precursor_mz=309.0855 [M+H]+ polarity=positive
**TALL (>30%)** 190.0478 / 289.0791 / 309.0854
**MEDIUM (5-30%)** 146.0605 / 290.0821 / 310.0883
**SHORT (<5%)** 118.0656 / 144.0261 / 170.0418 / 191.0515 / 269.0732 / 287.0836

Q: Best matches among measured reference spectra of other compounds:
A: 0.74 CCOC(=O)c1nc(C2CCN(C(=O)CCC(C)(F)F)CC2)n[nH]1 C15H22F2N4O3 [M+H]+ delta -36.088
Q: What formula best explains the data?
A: C15H11F3N2O2
Q: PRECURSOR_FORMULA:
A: C15H12F3N2O2+
Q: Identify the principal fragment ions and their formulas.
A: 289.0791 C15H11F2N2O2+; 190.0478 C8H7F3NO+; 146.0605 C9H8NO+
Q: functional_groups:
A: nitrile; benzene ring; pyridine; trifluoromethyl
Q: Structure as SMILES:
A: N#Cc1cccc(OCCn2cccc(C(F)(F)F)c2=O)c1
Q: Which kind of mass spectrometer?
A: Bruker timsTOF Pro 2
Q: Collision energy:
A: 20 eV
Q: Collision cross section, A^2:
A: 167.2
